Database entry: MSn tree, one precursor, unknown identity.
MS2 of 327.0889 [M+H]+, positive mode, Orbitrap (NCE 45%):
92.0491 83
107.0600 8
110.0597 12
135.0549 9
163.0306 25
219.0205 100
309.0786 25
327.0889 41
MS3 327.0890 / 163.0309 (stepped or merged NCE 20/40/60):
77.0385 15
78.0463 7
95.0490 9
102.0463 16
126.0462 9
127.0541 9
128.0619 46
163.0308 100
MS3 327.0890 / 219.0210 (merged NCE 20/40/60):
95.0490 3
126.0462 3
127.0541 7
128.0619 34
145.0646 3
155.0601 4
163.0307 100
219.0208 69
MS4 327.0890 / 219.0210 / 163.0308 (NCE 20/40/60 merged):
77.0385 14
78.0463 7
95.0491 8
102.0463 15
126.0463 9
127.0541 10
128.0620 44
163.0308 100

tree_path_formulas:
C18H16ClN2O2+, minus C8H8N2O2 gives C10H8Cl+
C18H16ClN2O2+, minus C6H8N2 gives C12H8ClO2+, minus C2O2 gives C10H8Cl+
Neutral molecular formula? C18H15ClN2O2. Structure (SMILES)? Cc1ccc(-c2ccc(C(=O)NCc3cccnc3)o2)cc1Cl.
